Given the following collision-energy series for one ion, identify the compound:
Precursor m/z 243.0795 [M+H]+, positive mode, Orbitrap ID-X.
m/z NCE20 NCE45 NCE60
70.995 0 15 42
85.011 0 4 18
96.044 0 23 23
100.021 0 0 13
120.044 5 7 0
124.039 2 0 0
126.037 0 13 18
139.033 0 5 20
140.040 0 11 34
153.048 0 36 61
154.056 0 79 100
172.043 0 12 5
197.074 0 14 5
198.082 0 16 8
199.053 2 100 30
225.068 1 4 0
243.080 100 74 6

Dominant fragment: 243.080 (C10H15N2O3S+) at low energy, 154.056 (C7H10N2S+) at high energy.
Write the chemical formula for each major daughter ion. 199.053 C8H11N2O2S+; 198.082 C9H14N2OS+; 197.074 C9H13N2OS+; 154.056 C7H10N2S+; 153.048 C7H9N2S+; 140.040 C6H8N2S+; 139.033 C6H7N2S+; 100.021 C4H6NS+
What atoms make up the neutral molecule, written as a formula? C10H14N2O3S
Deduced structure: Cc1nc(N2CCOCC2)sc1CC(=O)O
